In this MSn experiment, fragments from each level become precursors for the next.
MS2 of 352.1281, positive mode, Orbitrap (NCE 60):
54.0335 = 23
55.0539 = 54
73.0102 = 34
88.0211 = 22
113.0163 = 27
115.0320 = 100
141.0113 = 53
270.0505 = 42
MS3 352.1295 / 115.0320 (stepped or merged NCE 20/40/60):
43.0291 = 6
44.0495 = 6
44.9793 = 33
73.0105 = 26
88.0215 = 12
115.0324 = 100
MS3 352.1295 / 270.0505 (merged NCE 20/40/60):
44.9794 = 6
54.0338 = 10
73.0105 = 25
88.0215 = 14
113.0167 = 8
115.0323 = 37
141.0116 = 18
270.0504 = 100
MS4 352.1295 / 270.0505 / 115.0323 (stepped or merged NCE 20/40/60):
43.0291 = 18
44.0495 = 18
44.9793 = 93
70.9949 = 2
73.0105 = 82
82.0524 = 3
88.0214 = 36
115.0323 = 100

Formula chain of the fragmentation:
C17H20F2N3OS+, minus C13H13F2NO gives C4H7N2S+
C17H20F2N3OS+, minus C6H10 gives C11H10F2N3OS+, minus C7H3F2NO gives C4H7N2S+
ADDUCT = [M+H]+
FORMULA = C17H19F2N3OS
SMILES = Cc1nc(NC2CCCCC2)sc1C(=O)Nc1ccc(F)cc1F
